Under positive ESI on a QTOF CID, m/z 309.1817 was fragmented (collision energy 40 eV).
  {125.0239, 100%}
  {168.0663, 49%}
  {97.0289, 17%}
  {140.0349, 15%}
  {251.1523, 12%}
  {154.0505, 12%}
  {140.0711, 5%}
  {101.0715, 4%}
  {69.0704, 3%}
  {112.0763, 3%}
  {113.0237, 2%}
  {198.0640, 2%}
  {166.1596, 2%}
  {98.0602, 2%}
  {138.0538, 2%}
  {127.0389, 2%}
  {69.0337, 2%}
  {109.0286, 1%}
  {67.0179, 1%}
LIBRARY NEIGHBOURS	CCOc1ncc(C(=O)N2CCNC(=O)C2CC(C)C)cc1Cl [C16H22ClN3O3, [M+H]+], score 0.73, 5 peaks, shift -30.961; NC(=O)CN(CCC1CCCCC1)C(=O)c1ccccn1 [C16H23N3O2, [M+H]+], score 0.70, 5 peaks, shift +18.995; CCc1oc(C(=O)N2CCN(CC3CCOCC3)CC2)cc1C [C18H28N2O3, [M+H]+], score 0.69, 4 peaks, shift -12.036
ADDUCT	[M+H]+
CANDIDATE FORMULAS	C19H23F3 (-2.5 ppm), C16H24N2O4 (+2.6 ppm), C14H26F2N2OS (+3.4 ppm); 22 CHNOPSFCl formulas within 10 ppm
FORMULA	C16H24N2O4
RDBE	6
NAME	2-[(2-cyclohexylethyl)[(5-hydroxy-4-oxo-4H-pyran-2-yl)methyl]amino]acetamide
SMILES	NC(=O)CN(CCC1CCCCC1)Cc1cc(=O)c(O)co1
